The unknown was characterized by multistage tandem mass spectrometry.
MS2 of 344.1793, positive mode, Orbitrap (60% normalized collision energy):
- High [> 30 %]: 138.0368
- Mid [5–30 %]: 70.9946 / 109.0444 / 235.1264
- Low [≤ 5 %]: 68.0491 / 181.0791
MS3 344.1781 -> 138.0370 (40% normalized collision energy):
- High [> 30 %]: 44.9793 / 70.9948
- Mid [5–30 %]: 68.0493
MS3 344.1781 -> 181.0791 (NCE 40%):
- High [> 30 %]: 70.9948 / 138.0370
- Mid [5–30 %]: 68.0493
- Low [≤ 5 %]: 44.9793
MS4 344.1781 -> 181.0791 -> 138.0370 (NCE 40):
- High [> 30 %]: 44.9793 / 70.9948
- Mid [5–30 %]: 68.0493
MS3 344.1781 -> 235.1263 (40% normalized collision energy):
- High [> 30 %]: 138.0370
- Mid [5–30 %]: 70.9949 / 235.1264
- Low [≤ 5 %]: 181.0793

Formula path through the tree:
C19H26N3OS+ -(C12H18N2O)-> C7H8NS+
C19H26N3OS+ -(C10H13NO)-> C9H13N2S+ -(C2H5N)-> C7H8NS+
C19H26N3OS+ -(C6H7NO)-> C13H19N2S+
1. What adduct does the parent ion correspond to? [M+H]+
2. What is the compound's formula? C19H25N3OS
3. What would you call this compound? 2-({1-[(2-cyclopropyl-1,3-thiazol-4-yl)methyl]piperidin-3-yl}methoxy)-6-methylpyridine
4. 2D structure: Cc1cccc(OCC2CCCN(Cc3csc(C4CC4)n3)C2)n1
